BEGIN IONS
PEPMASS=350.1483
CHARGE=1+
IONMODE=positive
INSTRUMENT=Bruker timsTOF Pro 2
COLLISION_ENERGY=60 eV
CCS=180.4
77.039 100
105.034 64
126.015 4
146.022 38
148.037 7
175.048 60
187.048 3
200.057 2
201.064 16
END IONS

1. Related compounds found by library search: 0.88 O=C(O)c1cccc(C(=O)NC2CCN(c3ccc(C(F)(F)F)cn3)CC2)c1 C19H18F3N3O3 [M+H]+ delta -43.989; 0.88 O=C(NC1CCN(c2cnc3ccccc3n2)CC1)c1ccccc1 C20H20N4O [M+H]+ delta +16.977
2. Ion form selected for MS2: [M+H]+
3. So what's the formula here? C18H18F3N3O
4. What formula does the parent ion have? C18H19F3N3O+
5. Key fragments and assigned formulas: 201.064 C9H8F3N2+; 187.048 C8H6F3N2+; 175.048 C7H6F3N2+; 148.037 C6H5F3N+; 146.022 C6H3F3N+; 126.015 C6H2F2N+; 105.034 C7H5O+; 77.039 C6H5+
6. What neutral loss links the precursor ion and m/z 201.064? C9H11NO
7. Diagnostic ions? 105.034 = benzoyl; 77.039 = phenyl
8. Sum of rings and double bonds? 10
9. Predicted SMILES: O=C(NC1CCN(c2ccc(C(F)(F)F)cn2)CC1)c1ccccc1
